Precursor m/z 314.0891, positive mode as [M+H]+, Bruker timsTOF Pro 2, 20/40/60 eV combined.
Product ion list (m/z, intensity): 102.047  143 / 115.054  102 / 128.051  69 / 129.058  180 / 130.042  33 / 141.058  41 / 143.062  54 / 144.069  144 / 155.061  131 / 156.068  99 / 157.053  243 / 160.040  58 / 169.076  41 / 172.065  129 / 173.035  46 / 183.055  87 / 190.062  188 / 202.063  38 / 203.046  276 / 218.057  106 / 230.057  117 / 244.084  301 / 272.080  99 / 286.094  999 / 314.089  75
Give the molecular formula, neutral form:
C14H11N5O4
Predicted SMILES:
Cc1nc(Cn2nc(-c3cccc([N+](=O)[O-])c3)ccc2=O)no1
